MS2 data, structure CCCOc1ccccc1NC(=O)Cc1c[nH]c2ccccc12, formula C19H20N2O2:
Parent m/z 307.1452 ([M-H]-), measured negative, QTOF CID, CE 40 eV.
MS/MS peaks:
Peak m/z,rel_int
107.0377,100
108.0457,75
130.0663,47
128.0507,45
134.0250,43
157.0533,4
156.0444,3
CCS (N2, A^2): 171.0
